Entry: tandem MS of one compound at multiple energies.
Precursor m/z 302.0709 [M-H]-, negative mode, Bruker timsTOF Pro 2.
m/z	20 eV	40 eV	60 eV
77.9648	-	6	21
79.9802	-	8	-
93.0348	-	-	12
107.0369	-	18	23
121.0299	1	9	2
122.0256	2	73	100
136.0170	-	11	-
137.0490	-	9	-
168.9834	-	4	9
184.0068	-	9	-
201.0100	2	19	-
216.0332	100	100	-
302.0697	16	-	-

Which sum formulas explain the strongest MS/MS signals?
216.0332 C8H10NO4S-, 201.0100 C7H7NO4S-, 93.0348 C6H5O-, 77.9648 NO2S-
Suggest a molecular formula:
C12H17NO6S
Report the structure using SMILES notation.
COc1ccc(S(=O)(=O)NCC(C)C(=O)O)c(OC)c1
Assigned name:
3-(2,4-dimethoxybenzenesulfonamido)-2-methylpropanoic acid
